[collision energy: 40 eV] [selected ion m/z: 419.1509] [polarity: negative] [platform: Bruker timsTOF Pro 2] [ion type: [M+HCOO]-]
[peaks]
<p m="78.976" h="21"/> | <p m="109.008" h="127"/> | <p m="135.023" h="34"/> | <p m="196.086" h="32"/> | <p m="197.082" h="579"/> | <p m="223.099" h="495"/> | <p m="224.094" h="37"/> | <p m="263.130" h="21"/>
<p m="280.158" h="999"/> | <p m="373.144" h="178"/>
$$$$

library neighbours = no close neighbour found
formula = C17H22N6O2S
neutral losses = CH2O2 (formic acid from the adduct) to 373.144
smiles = CNS(=O)(=O)NC1CCN(c2nc3cc(C)nn3c3ccccc23)CC1
